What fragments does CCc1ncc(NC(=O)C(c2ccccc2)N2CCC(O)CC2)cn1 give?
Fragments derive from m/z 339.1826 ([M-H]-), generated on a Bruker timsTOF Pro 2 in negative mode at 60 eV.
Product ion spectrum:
69.035 | 5,
107.049 | 100,
116.048 | 4,
117.033 | 5,
122.072 | 79,
148.049 | 9,
223.075 | 28,
238.100 | 72
CCS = 191.3
